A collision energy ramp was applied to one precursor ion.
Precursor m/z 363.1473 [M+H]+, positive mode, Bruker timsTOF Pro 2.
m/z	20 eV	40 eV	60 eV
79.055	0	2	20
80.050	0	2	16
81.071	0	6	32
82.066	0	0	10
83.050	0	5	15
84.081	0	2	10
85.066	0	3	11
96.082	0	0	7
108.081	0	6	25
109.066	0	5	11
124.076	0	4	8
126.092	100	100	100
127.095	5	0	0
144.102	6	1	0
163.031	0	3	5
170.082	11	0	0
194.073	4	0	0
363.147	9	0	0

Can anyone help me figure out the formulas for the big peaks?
126.092 C7H12NO+; 108.081 C7H10N+; 85.066 C5H9O+; 84.081 C5H10N+; 83.050 C5H7O+; 81.071 C6H9+
Which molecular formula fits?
C17H19FN4O4
What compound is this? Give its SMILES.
O=C(O)CC1CCCN(C(=O)NCc2nc(-c3cccc(F)c3)no2)C1
